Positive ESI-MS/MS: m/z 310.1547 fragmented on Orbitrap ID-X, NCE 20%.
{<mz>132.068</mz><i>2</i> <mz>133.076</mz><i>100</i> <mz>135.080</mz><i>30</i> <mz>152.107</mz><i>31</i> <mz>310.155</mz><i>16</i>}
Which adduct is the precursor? [M+H]+
Formulas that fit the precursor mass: C18H19N3O2 (-1.0 ppm), C10H23N5O4S (+1.1 ppm), C10H21ClFN7O (-1.9 ppm); 14 CHNOPSFCl formulas within 5 ppm
MolecularFormula: C18H19N3O2
What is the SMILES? c12ccccc1c(NC(=O)NCCc1cccc(OC)c1)c[nH]2
